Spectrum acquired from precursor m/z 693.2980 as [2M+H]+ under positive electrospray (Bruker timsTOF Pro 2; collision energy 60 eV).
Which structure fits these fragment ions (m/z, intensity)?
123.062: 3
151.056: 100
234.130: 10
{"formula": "C17H19FN4O3"}
